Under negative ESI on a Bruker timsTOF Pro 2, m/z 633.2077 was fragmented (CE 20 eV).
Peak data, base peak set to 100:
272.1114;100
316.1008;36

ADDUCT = [2M-H]-
FORMULA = C17H19NO3S
FRAGMENTS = 316.1008 C17H18NO3S-; 272.1114 C16H18NOS-
SMILES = CC(C)(C(=O)O)c1ccc(NC(=O)CCc2cccs2)cc1
